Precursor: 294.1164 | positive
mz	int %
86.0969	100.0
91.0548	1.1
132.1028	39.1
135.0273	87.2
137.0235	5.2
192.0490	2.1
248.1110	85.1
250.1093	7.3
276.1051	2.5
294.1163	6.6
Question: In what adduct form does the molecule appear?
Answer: [M+H-CH3OH]+
Question: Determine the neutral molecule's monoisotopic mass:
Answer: 325.1348
Question: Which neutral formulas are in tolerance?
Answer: C16H23NO4S (+1.7 ppm), C12H22F2N3O3P (-4.1 ppm), C9H17F6N5O (+4.9 ppm); 38 CHNOPSFCl formulas within 10 ppm
Question: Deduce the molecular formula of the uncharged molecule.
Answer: C16H23NO4S
Question: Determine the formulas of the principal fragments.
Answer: 248.1110 C14H18NOS+; 86.0969 C5H12N+
Question: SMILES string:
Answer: O(C)CCS(=O)(=O)c1ccc(C(=O)N2CCCC(C)C2)cc1
Question: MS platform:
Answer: Bruker timsTOF Pro 2
Question: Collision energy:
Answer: 20 eV
Question: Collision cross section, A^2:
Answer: 162.0
